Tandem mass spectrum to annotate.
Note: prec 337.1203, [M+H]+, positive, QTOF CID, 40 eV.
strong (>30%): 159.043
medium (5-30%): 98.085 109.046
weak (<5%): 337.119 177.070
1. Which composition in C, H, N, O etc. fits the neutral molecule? C14H19F3N2O2S
2. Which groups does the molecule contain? tertiary amine, sulfonamide, benzene ring, trifluoromethyl
3. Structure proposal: CS(=O)(=O)N1CCCN(Cc2ccccc2C(F)(F)F)CC1
